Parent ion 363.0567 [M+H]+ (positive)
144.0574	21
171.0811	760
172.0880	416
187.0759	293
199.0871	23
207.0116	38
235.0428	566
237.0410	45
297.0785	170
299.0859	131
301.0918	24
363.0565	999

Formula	C17H15ClN2O3S
Precursor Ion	C17H16ClN2O3S+
Fragments	299.0859 C16H15N2O2S+; 235.0428 C12H11O3S+; 207.0116 C10H7O3S+; 171.0811 C12H11O+
Smiles	CCOc1ccc2cc(S(=O)(=O)Nc3ccc(Cl)cn3)ccc2c1
Instrument	Bruker timsTOF Pro 2
Collision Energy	20 eV
Ccs	181.0
